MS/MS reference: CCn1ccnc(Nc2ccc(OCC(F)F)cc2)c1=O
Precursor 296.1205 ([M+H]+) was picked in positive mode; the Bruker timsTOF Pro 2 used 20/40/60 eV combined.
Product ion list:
[80.050; 2 | 108.045; 10 C6H6NO+ | 146.072; 2 | 147.069; 2 | 157.064; 2 | 173.064; 3 C8H9F2NO+ | 174.067; 23 C9H8N3O+ | 185.059; 2 | 186.066; 5 C10H8N3O+ | 202.082; 15 | 203.081; 10 | 231.100; 3 C12H13N3O2+ | 268.090; 21 C12H12F2N3O2+ | 296.122; 100 C14H16F2N3O2+]
CCS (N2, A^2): 171.6
